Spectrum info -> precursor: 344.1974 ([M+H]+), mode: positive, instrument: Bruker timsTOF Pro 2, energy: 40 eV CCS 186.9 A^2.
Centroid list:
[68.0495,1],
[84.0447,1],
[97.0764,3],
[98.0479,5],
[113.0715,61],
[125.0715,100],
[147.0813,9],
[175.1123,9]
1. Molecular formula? C19H25N3O3
2. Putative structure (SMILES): COc1cc(C2(C(=O)NCc3cn(C)nc3OC)CCC2)ccc1C
